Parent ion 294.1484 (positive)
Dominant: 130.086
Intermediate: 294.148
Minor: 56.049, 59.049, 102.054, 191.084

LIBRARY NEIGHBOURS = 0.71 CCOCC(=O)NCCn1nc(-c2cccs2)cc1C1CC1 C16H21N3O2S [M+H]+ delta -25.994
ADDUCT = [M+H]+
FORMULA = C11H23N3O4S
RDBE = 2
GROUPS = amide; tertiary amine; sulfonamide; piperazine
SMILES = CCOCC(=O)NCCN1CCN(S(C)(=O)=O)CC1
INSTRUMENT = Orbitrap ID-X
COLLISION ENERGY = NCE 30%
